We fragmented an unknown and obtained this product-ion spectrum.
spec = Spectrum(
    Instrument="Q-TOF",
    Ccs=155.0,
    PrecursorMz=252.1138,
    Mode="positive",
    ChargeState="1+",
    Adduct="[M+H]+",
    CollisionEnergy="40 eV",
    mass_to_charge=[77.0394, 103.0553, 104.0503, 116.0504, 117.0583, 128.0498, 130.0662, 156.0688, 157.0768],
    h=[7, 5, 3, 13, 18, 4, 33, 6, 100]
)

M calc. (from [M+H]+): 252.1138 - 1.0073 = 251.1065 Da
Accurate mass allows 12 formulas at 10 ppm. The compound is C15H13N3O (+2.6 ppm, 11 rings plus double bonds).
Main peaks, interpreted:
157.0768 C10H9N2+, loss of C5H5NO
156.0688 C10H8N2+, loss of C5H6NO
128.0498 C9H6N+, loss of C6H8N2O
77.0394 C6H5+, loss of C9H9N3O; phenyl
Matched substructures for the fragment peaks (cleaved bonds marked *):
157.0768 *Cc1ccn(-c2ccccc2)n1
156.0688 *Cc1ccn(-c2ccccc2)n1
77.0394 *c1ccccc1
Compound: 1-[(1-phenyl-1H-pyrazol-3-yl)methyl]-1,2-dihydropyridin-2-one. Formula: C15H13N3O. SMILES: O=c1ccccn1Cc1ccn(-c2ccccc2)n1.
